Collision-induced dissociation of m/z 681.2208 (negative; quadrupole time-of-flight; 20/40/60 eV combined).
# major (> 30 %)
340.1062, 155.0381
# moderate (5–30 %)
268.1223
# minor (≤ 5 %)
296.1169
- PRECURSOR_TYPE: [2M-H]-
- How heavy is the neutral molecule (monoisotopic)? 341.1142
- Formula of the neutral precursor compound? C15H20ClN3O4
- Ring/double-bond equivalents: 7
- Identify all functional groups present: carboxylic acid, amide, pyrimidine, aryl chloride
- Give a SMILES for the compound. C(C)(C)c1ncc(Cl)c(C(=O)N(CC(=O)O)C2CCOCC2)n1
